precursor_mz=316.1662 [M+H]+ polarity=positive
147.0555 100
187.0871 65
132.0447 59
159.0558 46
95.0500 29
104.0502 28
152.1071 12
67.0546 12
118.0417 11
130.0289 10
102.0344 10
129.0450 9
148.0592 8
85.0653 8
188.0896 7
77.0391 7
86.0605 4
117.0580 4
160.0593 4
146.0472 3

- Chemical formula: C17H21N3O3
- 2D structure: CC(Cn1ncc2ccccc2c1=O)NC(=O)C1(O)CCCC1
- MS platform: Bruker timsTOF Pro 2
- CE: 60 eV
- Collision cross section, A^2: 175.9
